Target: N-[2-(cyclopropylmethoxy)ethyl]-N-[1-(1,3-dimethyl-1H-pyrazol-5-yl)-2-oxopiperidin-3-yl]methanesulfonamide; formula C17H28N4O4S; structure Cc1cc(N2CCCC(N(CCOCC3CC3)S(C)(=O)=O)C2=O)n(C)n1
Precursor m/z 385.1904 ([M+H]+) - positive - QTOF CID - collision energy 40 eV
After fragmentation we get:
* 124.0876  100 (C6H10N3+)
* 137.0950  9 (C9H13O+)
* 154.1233  8 (C9H16NO+)
* 164.1189  45 (C9H14N3+)
* 178.1347  18
* 179.1308  13 (C9H15N4+)
* 193.1319  21
* 207.1246  30 (C10H15N4O+)
* 221.1406  85 (C11H17N4O+)
* 233.1409  11 (C12H17N4O+)
* 277.2030  11 (C15H25N4O+)
* 305.1980  11 (C16H25N4O2+)
* 306.2045  7 (C16H26N4O2+)
* 385.1920  37 (C17H29N4O4S+)
